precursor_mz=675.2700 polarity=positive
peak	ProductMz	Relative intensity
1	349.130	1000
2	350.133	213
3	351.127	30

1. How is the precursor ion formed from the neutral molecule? [2M+Na]+
2. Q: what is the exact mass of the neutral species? 326.1397
3. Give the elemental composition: C16H23ClN2O3
4. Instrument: Bruker timsTOF Pro 2
5. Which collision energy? 20 eV
6. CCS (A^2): 252.2
